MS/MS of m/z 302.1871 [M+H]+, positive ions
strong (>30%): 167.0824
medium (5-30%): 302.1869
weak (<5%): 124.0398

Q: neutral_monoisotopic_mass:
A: 301.1790
Q: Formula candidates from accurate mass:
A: C14H24FN3O3 (-1.1 ppm), C8H25FN7O2P (+2.3 ppm), C17H23N3O2 (+2.6 ppm), C16H28ClNO2 (-3.4 ppm), C10H20FN9O (+7.8 ppm); 15 CHNOPSFCl formulas within 10 ppm
Q: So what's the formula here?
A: C17H23N3O2
Q: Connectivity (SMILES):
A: CCN(CCNC(=O)c1oc(C)nc1C)c1ccccc1C
Q: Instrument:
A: Bruker timsTOF Pro 2
Q: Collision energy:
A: 20 eV
Q: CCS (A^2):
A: 173.3
